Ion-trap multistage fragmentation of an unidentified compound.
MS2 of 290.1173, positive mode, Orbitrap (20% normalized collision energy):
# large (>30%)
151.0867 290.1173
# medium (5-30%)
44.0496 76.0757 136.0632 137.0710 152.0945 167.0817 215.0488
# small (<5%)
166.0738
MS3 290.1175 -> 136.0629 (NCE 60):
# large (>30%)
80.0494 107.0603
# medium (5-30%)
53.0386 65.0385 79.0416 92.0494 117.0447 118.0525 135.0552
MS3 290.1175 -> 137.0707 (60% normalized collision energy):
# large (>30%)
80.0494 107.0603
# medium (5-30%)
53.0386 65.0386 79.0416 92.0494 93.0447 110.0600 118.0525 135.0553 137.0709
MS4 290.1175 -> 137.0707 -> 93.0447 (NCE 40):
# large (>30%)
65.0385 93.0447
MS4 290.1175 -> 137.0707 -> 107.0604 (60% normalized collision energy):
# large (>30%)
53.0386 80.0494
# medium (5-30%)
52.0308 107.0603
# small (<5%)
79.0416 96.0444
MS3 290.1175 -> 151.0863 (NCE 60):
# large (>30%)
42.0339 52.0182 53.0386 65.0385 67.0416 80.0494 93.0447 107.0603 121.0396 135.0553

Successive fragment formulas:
C11H20N3O4S+ -(C4H12NO3S)-> C7H8N2O+
C11H20N3O4S+ -(C4H11NO3S)-> C7H9N2O+ -(C2H4O)-> C5H5N2+
C11H20N3O4S+ -(C4H11NO3S)-> C7H9N2O+ -(CH2O)-> C6H7N2+
C11H20N3O4S+ -(C3H9NO3S)-> C8H11N2O+
Question: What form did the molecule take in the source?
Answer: [M+H]+
Question: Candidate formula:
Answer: C11H19N3O4S
Question: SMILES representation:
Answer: CCNS(=O)(=O)c1cc(OC)ncc1NCCOC
